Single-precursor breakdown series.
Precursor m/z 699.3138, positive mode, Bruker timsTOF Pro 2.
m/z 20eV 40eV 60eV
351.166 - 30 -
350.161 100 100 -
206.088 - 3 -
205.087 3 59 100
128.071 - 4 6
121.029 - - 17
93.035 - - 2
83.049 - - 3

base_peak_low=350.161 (C18H24NO6+); base_peak_high=205.087 (C12H13O3+)
So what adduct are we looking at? [2M+H]+. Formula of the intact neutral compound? C18H23NO6. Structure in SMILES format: O=C(O)CC1CN(C(=O)c2cccc(OCC3CCCO3)c2)CCO1.
